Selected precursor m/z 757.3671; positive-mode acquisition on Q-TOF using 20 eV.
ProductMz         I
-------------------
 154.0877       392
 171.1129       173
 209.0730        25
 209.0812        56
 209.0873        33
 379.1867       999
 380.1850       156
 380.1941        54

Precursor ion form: [2M+H]+
Give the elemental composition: C19H26N2O6
Formula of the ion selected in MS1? C38H53N4O12+
Which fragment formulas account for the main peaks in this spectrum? 379.1867 C19H27N2O6+, 209.0812 C11H13O4+, 171.1129 C8H15N2O2+, 154.0877 C8H12NO2+
What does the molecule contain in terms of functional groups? carboxylic acid; amide; lactam; methoxy; benzene ring
Structure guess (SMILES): COc1ccc(C(CC(=O)O)NC(=O)CN2CCCCCC2=O)cc1OC
